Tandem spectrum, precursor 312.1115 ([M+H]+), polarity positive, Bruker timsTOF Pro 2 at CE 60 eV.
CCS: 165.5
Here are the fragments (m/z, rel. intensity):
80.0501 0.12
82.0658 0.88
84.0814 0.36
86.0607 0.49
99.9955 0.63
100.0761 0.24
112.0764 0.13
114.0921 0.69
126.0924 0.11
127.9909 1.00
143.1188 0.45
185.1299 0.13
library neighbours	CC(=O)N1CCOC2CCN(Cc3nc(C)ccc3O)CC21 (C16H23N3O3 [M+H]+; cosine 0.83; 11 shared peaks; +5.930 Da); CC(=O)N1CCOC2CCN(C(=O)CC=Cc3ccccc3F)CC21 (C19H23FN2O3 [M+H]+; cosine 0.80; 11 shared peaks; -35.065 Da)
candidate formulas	C14H18ClN3O3 (+1.8 ppm), C12H22FNO3S2 (+5.5 ppm), C10H22N3O4PS (-8.5 ppm), C15H21NO2S2 (+9.2 ppm); 40 CHNOPSFCl formulas within 10 ppm
formula	C14H18ClN3O3
fragments	127.9909 C5H3ClNO+; 114.0921 C6H12NO+; 99.9955 C4H3ClN+; 86.0607 C4H8NO+; 82.0658 C5H8N+
diagnostic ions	100.0761 = methylene-morpholinium, 84.0814 = tetrahydropyridinium (piperidine type)
rdbe	7
groups	amide, piperidine, morpholine, aryl chloride
smiles	CC(=O)N1CCOC2CCN(C(=O)c3cc(Cl)c[nH]3)CC21
